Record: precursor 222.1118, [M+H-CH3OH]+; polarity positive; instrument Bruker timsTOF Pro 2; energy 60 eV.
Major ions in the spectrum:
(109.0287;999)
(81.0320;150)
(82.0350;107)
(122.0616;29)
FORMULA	C13H19NO4
FRAGMENTS	109.0287 C6H5O2+, 81.0320 C5H5O+
GROUPS	amide, methoxy, pyrrolidine, furan
SMILES	COCC1CC(OC)CN1C(=O)c1occc1C
